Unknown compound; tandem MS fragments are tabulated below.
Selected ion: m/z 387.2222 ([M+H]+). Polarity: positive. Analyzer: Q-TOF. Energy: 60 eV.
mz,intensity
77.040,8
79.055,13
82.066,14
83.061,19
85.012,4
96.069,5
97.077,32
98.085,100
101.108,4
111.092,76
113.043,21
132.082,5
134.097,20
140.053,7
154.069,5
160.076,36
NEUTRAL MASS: 386.2140
PRECURSOR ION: C21H31N4OS+
FRAGMENTS: 160.076 C10H10NO+; 134.097 C9H12N+; 111.092 C6H11N2+; 98.085 C5H10N2+; 97.077 C5H9N2+
DIAGNOSTIC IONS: 77.040 = phenyl
FORMULA: C21H30N4OS
RDBE: 9
GROUPS: amide; tertiary amine; benzene ring; piperazine; thiazole
SMILES: s1c(C(C)C)cnc1CN1CCN(CC(=O)Nc2cccc(C)c2C)CC1
